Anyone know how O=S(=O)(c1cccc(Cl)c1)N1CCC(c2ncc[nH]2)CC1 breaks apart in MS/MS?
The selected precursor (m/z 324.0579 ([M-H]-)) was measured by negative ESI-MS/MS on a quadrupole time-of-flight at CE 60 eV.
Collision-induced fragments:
77.966 3
79.981 7
90.035 7
91.031 3
93.046 13
106.054 95
111.000 29
119.061 17
121.077 100
126.011 22
126.996 8
148.088 5
150.103 18
174.962 12
189.973 43
CCS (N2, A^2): 170.4
